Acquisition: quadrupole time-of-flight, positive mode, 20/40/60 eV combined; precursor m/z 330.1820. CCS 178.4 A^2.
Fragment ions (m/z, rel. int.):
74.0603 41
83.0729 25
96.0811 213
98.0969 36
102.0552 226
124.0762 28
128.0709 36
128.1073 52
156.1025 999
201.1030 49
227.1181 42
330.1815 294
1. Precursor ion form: [M+H]+
2. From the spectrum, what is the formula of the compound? C18H23N3O3
3. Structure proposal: COC(=O)CN1CCC(Nc2cc(-c3ncco3)ccc2C)CC1
